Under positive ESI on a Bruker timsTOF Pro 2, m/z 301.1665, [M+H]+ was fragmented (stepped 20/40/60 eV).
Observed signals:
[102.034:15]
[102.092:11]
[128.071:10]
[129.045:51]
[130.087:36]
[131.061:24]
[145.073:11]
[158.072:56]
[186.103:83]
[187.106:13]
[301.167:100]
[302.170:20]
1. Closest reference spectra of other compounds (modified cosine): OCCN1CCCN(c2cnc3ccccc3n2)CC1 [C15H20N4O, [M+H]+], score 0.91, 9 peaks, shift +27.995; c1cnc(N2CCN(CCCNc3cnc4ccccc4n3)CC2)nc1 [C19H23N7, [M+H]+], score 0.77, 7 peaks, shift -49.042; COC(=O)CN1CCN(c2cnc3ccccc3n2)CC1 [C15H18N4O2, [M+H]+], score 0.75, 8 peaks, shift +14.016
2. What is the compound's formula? C16H20N4O2
3. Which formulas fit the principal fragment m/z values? 186.103 C11H12N3+; 158.072 C9H8N3+; 131.061 C8H7N2+; 130.087 C6H12NO2+; 129.045 C8H5N2+
4. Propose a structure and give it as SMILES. COC(=O)CN1CCCN(c2cnc3ccccc3n2)CC1
